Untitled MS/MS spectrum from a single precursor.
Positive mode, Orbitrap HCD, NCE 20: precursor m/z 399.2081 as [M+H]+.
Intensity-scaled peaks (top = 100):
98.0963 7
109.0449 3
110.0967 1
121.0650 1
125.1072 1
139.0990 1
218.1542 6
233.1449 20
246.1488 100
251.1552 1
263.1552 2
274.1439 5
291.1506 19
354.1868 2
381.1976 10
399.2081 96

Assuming [M+H]+, what neutral mass results? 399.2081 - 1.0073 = 398.2008 Da.
Elemental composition C23H27FN2O3 (+0.6 ppm, RDBE 11), picked from 40 formulas within 5 ppm.
Peak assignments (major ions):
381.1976 C23H26FN2O2+, loss of water (H2O)
291.1506 C16H20FN2O2+, loss of C7H8O
274.1439 C16H20NO3+, loss of C7H8FN
246.1488 C15H20NO2+, loss of C8H8FNO
233.1449 C14H18FN2+, loss of C9H10O3
218.1542 C14H20NO+, loss of C9H8FNO2
98.0963 C6H12N+, loss of C17H16FNO3
Our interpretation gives N-[(3-FLUOROPHENYL)METHYL]-3-METHYL-1-[2-(3-METHYLPHENOXY)ACETYL]PIPERIDINE-3-CARBOXAMIDE (C23H27FN2O3): Cc1cccc(OCC(=O)N2CCCC(C)(C(=O)NCc3cccc(F)c3)C2)c1
Stereochemistry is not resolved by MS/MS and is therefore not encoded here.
